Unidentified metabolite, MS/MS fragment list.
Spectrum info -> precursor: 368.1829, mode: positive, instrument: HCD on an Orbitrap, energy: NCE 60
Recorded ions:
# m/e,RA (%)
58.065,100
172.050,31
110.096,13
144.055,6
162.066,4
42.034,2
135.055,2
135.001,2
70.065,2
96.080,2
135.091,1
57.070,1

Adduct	[M+H]+
Neutral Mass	367.1757
Precursor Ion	C18H22N7O2+
Fragments	172.050 C9H6N3O+; 110.096 C7H12N+; 58.065 C3H8N+
Formula	C18H21N7O2
Rdbe	12
Groups	amide; tertiary amine; benzene ring; piperidine
Smiles	O=C(NCC1CCCN(Cc2ncon2)C1)c1cccc(-n2cncn2)c1
